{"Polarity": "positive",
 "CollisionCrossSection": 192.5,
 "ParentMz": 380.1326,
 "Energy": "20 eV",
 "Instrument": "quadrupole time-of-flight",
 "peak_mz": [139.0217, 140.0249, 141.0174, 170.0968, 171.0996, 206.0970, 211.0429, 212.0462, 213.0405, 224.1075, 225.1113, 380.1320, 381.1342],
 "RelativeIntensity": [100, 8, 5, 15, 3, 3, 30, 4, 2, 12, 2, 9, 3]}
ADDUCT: [M+H]+
PRECURSOR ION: C22H22NO3S+
FORMULA: C22H21NO3S
RDBE: 13
GROUPS: amide, benzene ring
SMILES: Cc1ccc(S(=O)(=O)CCC(=O)Nc2ccccc2-c2ccccc2)cc1
